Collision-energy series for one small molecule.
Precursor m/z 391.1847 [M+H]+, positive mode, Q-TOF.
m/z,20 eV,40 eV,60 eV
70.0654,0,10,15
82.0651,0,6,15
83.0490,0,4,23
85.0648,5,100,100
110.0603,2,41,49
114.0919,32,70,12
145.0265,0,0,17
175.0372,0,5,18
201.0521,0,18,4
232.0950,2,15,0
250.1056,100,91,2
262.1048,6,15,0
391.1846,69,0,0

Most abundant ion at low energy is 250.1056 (C11H15F3NO2+); at high energy it is 85.0648 (C5H9O+).
fragments	262.1048 C12H15F3NO2+, 250.1056 C11H15F3NO2+, 232.0950 C11H13F3NO+, 201.0521 C10H8F3O+, 175.0372 C8H6F3O+, 145.0265 C7H4F3+, 114.0919 C6H12NO+, 110.0603 C6H8NO+
formula	C18H25F3N2O4
smiles	C1CC(OC)(C(=O)N(C)CC(O)COc2ccc(C(F)(F)F)cc2)CCN1
